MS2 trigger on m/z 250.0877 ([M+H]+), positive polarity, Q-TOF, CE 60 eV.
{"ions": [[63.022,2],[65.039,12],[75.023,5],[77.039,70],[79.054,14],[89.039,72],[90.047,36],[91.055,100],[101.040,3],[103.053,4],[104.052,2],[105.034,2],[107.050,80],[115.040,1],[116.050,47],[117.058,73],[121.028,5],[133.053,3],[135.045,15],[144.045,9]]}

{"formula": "C13H12FNO3", "fragments": "107.050 C4H8FO2+, 91.055 C7H7+, 90.047 C7H6+, 89.039 C7H5+, 77.039 C6H5+", "diagnostic_ions": "77.039 = phenyl", "name": "3-fluoropropyl 4-(1,3-oxazol-5-yl)benzoate", "smiles": "O=C(OCCCF)c1ccc(-c2cnco2)cc1"}
